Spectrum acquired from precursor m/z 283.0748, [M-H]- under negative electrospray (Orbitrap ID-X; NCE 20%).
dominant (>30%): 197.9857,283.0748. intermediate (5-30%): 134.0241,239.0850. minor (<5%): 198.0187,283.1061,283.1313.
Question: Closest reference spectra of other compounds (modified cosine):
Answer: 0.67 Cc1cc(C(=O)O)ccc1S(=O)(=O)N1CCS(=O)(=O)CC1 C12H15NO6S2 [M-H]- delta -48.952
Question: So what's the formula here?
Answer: C12H16N2O4S
Question: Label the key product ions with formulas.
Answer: 239.0850 C11H15N2O2S-; 197.9857 C7H4NO4S-; 134.0241 C7H4NO2-
Question: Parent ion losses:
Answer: CO2 (carbon dioxide) to 239.0850, C5H11N (piperidine) to 197.9857
Question: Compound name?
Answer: 2-[(piperidine-1-sulfonyl)amino]benzoic acid
Question: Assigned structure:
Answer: O=C(O)c1ccccc1NS(=O)(=O)N1CCCCC1
